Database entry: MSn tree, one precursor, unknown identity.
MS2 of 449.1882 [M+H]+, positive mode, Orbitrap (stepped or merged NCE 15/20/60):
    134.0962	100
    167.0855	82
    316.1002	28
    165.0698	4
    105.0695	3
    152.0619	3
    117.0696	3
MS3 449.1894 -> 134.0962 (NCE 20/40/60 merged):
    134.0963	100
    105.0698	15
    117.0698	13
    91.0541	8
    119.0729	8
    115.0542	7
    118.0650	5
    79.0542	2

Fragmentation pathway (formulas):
C26H29N2O3S+ -(C17H17NO3S)-> C9H12N+
{"formula": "C26H28N2O3S", "smiles": "O=C(CC(c1ccccc1)c1ccccc1)NCCS(=O)(=O)N1CCc2ccccc2C1"}
